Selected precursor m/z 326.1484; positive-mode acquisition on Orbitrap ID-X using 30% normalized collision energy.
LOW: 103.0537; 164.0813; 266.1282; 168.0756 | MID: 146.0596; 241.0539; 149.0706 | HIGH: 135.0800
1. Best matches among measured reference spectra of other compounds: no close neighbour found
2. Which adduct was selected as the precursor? [M+H]+
3. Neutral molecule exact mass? 325.1426
4. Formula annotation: C18H19N3O3
5. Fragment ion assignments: 135.0800 C9H11O+, 103.0537 C8H7+
6. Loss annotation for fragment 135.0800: C9H9N3O2
7. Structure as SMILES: COC(C)(c1ccccc1)c1nc(-c2ccc(C)n(C)c2=O)no1
